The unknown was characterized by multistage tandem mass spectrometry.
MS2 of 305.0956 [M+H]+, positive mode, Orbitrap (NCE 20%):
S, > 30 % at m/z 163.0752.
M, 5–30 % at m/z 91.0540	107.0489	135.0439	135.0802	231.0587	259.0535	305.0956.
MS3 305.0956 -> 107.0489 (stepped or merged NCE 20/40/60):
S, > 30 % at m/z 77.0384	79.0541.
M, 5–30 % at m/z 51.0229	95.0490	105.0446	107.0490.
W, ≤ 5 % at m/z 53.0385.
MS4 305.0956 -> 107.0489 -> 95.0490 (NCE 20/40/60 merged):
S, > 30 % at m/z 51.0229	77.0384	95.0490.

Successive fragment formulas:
C15H17N2O3S+ -(C8H10N2O2S)-> C7H7O+ -(C)-> C6H7O+
FORMULA: C15H16N2O3S
SMILES: CCOC(=O)C(Sc1nc(=O)cc(C)[nH]1)c1ccccc1
NAME: ETHYL 2-[(4-HYDROXY-6-METHYLPYRIMIDIN-2-YL)SULFANYL]-2-PHENYLACETATE
